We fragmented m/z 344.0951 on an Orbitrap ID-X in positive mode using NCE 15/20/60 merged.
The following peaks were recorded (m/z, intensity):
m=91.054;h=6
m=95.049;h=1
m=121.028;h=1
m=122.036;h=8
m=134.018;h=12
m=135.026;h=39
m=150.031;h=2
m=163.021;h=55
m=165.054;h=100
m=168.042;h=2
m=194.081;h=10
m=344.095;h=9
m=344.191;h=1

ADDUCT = [M+H]+
FORMULA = C18H17NO4S
NAME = N-{[4-(furan-3-yl)thiophen-2-yl]methyl}-2,3-dimethoxybenzamide
SMILES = COc1cccc(C(=O)NCc2cc(-c3ccoc3)cs2)c1OC
